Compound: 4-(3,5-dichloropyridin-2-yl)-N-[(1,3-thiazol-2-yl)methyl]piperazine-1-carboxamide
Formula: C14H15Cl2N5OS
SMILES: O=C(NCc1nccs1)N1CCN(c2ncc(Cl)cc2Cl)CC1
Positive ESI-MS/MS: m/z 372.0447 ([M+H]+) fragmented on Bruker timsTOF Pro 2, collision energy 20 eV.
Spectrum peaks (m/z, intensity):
98.0063|0.111 C4H4NS+
141.0122|0.576 C5H5N2OS+
188.9989|0.043
232.0408|1.000 C9H12Cl2N3+
258.0205|0.041
372.0454|0.085 C14H16Cl2N5OS+
Ion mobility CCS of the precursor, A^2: 187.1
